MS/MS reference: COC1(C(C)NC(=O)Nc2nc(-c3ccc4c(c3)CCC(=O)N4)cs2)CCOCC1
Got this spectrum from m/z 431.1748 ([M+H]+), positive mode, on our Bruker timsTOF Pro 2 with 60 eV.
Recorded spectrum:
peak_mz: 111.080 | height: 18 | ann: C7H11O+
peak_mz: 145.076 | height: 8
peak_mz: 160.076 | height: 19
peak_mz: 162.038 | height: 26
peak_mz: 170.064 | height: 7
peak_mz: 171.067 | height: 7
peak_mz: 187.087 | height: 12
peak_mz: 192.056 | height: 11
peak_mz: 204.052 | height: 35
peak_mz: 216.023 | height: 10 | ann: C10H6N3OS+
peak_mz: 218.039 | height: 14 | ann: C10H8N3OS+
peak_mz: 219.059 | height: 17
peak_mz: 230.039 | height: 42 | ann: C11H8N3OS+
peak_mz: 246.070 | height: 100 | ann: C12H12N3OS+
peak_mz: 248.067 | height: 8
peak_mz: 272.049 | height: 77 | ann: C13H10N3O2S+
Ion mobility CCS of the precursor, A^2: 212.2
